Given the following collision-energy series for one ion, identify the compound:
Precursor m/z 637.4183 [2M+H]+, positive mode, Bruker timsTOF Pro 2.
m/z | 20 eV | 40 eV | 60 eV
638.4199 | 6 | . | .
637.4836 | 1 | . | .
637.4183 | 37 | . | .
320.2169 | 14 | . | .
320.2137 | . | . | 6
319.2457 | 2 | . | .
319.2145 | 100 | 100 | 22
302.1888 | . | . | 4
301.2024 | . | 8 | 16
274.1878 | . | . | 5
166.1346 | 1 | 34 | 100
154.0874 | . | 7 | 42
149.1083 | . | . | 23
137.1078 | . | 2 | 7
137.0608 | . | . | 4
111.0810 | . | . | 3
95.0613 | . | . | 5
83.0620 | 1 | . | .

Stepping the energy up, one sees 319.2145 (C17H27N4O2+) lose its lead to 166.1346 (C9H16N3+).
Exercise: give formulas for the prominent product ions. 319.2145 C17H27N4O2+, 166.1346 C9H16N3+, 154.0874 C8H12NO2+, 149.1083 C9H13N2+. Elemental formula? C17H26N4O2. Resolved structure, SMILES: CC1(C)Cc2[nH]ncc2CN(C(=O)CCC2(C)CCC(=O)N2)C1. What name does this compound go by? 5-(3-{7,7-dimethyl-1H,4H,5H,6H,7H,8H-pyrazolo[4,3-c]azepin-5-yl}-3-oxopropyl)-5-methylpyrrolidin-2-one.
